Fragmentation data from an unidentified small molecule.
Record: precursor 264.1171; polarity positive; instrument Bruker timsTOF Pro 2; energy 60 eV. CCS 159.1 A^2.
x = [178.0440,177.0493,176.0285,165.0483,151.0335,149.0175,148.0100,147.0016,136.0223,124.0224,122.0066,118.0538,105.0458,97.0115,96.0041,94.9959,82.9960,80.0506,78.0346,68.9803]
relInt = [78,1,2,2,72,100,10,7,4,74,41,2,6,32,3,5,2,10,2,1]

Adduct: [M+H]+. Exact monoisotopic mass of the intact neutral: 263.1092. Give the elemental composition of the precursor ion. C13H18N3OS+. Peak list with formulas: 178.0440 C8H8N3S+; 151.0335 C7H7N2S+; 149.0175 C7H5N2S+. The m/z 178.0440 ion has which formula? C8H8N3S+. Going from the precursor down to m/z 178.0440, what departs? C5H10O. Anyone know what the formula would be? C13H17N3OS. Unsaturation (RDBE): 7. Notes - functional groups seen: aniline nitrogen; thiophene; pyrimidine. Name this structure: 3-ethoxy-3-methyl-1-{5-methylthieno[2,3-d]pyrimidin-4-yl}azetidine. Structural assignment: n1cnc2scc(C)c2c1N1CC(C)(OCC)C1.
